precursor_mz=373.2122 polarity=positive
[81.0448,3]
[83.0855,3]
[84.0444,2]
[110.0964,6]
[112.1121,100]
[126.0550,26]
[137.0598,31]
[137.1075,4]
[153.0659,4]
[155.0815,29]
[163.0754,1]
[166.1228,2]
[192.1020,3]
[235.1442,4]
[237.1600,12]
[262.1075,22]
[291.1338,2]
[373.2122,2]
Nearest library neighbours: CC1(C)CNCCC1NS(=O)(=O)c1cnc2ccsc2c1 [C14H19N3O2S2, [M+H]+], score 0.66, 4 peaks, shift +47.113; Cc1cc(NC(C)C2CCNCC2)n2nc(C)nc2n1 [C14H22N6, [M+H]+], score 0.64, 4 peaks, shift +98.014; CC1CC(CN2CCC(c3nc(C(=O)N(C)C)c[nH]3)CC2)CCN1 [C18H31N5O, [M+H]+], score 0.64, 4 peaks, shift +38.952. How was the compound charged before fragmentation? [M+H]+. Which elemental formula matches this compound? C21H28N2O4. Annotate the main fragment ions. 155.0815 C7H11N2O2+; 137.0598 C8H9O2+; 112.1121 C7H14N+. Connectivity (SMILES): COc1ccc2c(c1)OCCN(C(=O)C1CC(=O)N(C3CCCCC3)C1)C2. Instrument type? Orbitrap ID-X. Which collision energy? NCE 30%.
